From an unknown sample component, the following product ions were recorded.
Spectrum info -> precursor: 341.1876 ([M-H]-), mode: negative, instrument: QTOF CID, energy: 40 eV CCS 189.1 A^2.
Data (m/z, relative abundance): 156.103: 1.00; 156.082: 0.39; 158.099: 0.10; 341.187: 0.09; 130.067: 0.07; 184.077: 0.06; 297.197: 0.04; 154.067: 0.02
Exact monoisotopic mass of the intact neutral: 342.1943
Precursor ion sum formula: C20H25N2O3-
What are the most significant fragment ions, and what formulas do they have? 158.099 C11H12N-; 156.103 C8H14NO2-; 156.082 C11H10N-
Assignment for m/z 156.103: C8H14NO2-
Which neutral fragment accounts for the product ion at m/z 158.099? C9H13NO3
Neutral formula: C20H26N2O3
Note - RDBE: 9
What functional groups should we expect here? carboxylic acid; amide; benzene ring; indole; piperidine
2D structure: O=C(O)CCC1CCCN(C(=O)CCc2cn(C)c3ccccc23)C1
